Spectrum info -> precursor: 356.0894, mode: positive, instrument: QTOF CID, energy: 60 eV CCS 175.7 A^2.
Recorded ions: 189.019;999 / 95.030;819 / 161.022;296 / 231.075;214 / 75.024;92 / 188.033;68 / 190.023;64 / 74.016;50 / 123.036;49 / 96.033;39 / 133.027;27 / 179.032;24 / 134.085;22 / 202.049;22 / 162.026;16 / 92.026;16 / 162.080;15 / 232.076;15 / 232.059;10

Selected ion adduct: [M+H]+. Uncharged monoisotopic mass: 355.0814. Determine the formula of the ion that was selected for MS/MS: C12H17F3N3O4S+. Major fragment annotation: 231.075 C10H10F3N2O+; 188.033 C8H5F3NO+; 161.022 C7H4F3O+. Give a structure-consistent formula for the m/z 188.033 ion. C8H5F3NO+. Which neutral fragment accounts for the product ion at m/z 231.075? C2H7NO3S. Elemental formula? C12H16F3N3O4S. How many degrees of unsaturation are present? 5. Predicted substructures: amide, sulfonamide, benzene ring, trifluoromethyl. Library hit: N-{2-[(dimethylsulfamoyl)amino]ethyl}-4-(trifluoromethoxy)benzamide. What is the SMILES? C(CNC(=O)c1ccc(OC(F)(F)F)cc1)NS(=O)(=O)N(C)C.
